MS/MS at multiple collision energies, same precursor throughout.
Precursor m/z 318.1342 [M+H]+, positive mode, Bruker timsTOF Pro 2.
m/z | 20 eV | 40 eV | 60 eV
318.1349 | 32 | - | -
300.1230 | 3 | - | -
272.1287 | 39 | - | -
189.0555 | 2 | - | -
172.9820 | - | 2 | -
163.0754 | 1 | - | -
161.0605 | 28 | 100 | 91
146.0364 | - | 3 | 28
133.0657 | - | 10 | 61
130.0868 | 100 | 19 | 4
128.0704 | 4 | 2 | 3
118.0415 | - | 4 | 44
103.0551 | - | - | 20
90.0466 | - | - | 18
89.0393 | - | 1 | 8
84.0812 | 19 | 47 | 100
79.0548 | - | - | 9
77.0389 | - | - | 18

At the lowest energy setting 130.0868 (C6H12NO2+) is the base peak; at the highest, 84.0812 (C5H10N+) is.
Question: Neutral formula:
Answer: C17H19NO5
Question: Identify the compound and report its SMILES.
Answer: COc1ccc2c(CC(=O)N3CCCCC3C(=O)O)coc2c1
